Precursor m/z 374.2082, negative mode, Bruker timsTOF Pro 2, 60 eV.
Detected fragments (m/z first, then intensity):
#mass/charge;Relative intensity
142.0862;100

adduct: [M-H]-
formula: C20H29N3O4
fragments: 142.0862 C7H12NO2-
smiles: C1CCCCC1Oc1ccc(CNC(=O)N2CCCC(CC(=O)O)C2)cn1
